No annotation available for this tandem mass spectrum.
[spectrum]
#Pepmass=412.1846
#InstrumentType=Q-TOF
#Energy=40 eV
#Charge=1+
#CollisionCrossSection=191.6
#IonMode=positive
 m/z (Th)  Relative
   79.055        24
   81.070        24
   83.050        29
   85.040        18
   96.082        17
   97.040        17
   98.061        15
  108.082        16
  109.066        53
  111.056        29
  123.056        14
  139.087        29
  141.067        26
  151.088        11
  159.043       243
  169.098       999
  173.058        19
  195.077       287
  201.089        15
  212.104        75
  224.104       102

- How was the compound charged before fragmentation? [M+H]+
- Assign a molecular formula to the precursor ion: C20H25F3N3O3+
- Neutral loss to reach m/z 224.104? C10H11F3
- Provide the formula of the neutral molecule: C20H24F3N3O3
- State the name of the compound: 1-{2-methyl-2-[4-(trifluoromethyl)phenyl]propyl}-3-[5-(oxan-4-yl)-1,2-oxazol-3-yl]urea
- Proposed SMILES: C(=O)(NCC(C)(C)c1ccc(C(F)(F)F)cc1)Nc1cc(C2CCOCC2)on1
